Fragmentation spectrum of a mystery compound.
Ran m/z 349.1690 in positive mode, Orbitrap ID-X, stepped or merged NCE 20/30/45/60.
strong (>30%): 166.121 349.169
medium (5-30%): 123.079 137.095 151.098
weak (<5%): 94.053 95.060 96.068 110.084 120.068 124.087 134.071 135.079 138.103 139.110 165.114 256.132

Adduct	[M+H]+
Formula	C17H24N4O2S
Groups	aniline nitrogen; sulfonamide; benzene ring; pyrimidine
Smiles	c1c(C)c(C)cc(S(=O)(=O)Nc2c(C)nc(N(C)C)nc2C)c1C
